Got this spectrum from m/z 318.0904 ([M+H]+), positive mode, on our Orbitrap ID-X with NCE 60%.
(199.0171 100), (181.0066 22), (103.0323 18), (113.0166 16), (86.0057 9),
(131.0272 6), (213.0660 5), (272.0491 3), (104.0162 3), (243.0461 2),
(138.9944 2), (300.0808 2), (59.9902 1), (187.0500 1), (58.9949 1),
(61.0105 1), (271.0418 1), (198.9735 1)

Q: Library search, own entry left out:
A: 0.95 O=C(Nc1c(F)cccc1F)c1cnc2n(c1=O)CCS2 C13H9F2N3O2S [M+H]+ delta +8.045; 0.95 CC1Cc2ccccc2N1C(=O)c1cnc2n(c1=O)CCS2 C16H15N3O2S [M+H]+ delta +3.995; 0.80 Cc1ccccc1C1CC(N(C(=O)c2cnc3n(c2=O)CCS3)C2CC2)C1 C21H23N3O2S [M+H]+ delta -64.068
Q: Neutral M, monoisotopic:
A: 317.0834
Q: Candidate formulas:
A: C15H15N3O3S (-0.9 ppm), C18H11F4N (+1.1 ppm), C9H18Cl2FN5O2 (+3.0 ppm); 30 CHNOPSFCl formulas within 5 ppm
Q: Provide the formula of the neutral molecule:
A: C15H15N3O3S
Q: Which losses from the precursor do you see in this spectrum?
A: C2H6O (ethanol) to 272.0491
Q: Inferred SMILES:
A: CCOc1ccc(NC(=O)c2cnc3n(c2=O)CCS3)cc1
